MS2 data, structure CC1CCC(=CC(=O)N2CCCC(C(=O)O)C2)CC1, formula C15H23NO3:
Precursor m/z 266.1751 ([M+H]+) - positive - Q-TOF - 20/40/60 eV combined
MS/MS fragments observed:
ms2 = [(137.0971, 1000), (130.0874, 217), (266.1752, 157), (93.0707, 152), (109.1020, 149), (67.0549, 128), (81.0705, 78), (91.0554, 65), (95.0864, 55), (77.0391, 54), (248.1641, 43), (79.0548, 39)]
